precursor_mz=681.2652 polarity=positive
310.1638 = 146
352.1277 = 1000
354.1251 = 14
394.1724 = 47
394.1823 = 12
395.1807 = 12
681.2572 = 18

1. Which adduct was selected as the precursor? [2M+Na]+
2. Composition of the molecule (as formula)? C17H19N3O4
3. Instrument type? Bruker timsTOF Pro 2
4. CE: 20 eV
5. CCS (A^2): 262.0
